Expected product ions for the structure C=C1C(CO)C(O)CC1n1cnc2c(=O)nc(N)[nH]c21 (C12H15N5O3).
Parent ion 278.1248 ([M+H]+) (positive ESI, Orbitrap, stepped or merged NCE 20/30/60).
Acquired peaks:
(53.038, 20)[C4H5+]  (79.054, 98)[C6H7+]  (81.070, 127)[C6H9+]  (110.035, 95)  (128.045, 26)  (135.030, 195)[C5H3N4O+]  (152.057, 999)[C5H6N5O+]  (153.040, 187)  (278.125, 223)[C12H16N5O3+]
